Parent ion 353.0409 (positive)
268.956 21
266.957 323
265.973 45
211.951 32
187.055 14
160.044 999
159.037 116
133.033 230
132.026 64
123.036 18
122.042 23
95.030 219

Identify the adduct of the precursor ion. [M+H]+. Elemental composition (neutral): C14H14BrFN4O. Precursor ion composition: C14H15BrFN4O+. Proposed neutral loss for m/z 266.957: C4H10N2. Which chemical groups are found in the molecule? amide; secondary amine; benzene ring; piperazine; pyrazole; aryl fluoride; aryl bromide. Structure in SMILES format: O=C(c1nn(-c2ccc(F)cc2)cc1Br)N1CCNCC1. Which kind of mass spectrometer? Bruker timsTOF Pro 2. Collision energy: 60 eV. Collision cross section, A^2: 169.9.
